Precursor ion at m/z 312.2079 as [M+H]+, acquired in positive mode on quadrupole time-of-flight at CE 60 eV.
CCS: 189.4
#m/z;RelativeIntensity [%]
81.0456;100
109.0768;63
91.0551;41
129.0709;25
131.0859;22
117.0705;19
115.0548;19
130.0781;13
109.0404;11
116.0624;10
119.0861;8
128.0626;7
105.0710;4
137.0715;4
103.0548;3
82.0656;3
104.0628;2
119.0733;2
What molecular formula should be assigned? C19H25N3O. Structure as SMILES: CCc1ccc(C2CCN(C(=O)Cc3cnn(CC)c3)C2)cc1.
